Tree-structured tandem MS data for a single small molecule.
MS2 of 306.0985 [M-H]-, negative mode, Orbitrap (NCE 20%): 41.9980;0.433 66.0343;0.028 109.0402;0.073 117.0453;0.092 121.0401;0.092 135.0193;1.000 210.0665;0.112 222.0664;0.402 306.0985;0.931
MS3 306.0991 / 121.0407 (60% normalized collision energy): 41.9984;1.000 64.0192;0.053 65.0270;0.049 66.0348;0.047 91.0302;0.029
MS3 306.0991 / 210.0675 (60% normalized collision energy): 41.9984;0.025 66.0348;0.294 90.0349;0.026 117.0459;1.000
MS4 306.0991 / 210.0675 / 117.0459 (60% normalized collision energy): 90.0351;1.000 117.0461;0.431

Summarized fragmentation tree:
C16H12N5O2-, minus C10H7N3O gives C6H5N2O-
C16H12N5O2-, minus C4H4N2O gives C12H8N3O-, minus C5H3NO gives C7H5N2-
{"formula": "C16H13N5O2", "smiles": "O=C(Nc1cccc(C#N)c1)c1cccn1Cc1noc(C)n1"}
